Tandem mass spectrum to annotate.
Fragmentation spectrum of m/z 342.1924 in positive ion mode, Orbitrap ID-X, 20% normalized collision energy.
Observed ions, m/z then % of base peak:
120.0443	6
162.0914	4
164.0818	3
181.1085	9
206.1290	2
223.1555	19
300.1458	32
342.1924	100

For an [M+H]+ ion, the uncharged species has mass 342.1924 - 1.0073 = 341.1851 Da.
Neutral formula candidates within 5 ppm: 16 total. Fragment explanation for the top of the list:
C18H23N5O2 -0.2 ppm, 100%
C18H31NOS2 +1.2 ppm, 93%
C13H24ClN9 +2.4 ppm, 100%
C12H29Cl2N7 -3.0 ppm, 100%
Candidates C18H23N5O2 and C13H24ClN9 share identical fragment coverage; final call C18H23N5O2 (-0.2 ppm, RDBE 10).
Going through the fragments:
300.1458 C15H18N5O2+, loss of propene (C3H6)
223.1555 C11H19N4O+, loss of C7H5NO
181.1085 C8H13N4O+, loss of C10H11NO
162.0914 C10H12NO+, loss of C8H12N4O
120.0443 C7H6NO+, loss of C11H18N4O
Likely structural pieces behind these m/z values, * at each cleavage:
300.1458 *Oc1nccnc1N1CCC(NC(=O)Cc2cccnc2)C1
223.1555 *NC1CCN(c2nccnc2OCCC)C1
181.1085 *NC1CCN(c2nccnc2O*)C1
120.0443 *C(=O)Cc1cccnc1
Spectrum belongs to N-[1-(3-PROPOXYPYRAZIN-2-YL)PYRROLIDIN-3-YL]-2-(PYRIDIN-3-YL)ACETAMIDE (C18H23N5O2); structure given as N(C(=O)Cc1cccnc1)C1CCN(c2nccnc2OCCC)C1.
